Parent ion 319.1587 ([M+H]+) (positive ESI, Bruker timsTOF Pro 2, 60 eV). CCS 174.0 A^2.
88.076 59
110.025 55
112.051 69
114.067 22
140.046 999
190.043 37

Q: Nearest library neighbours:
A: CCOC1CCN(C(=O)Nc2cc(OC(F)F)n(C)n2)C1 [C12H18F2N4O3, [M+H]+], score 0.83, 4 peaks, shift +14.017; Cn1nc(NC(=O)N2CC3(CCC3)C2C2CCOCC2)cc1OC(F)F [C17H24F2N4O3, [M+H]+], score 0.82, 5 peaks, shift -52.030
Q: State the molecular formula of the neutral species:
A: C13H20F2N4O3
Q: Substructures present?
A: urea, pyrazole
Q: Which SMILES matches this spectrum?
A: CC1CCN(C(=O)Nc2cc(OC(F)F)n(C)n2)CC(C)O1
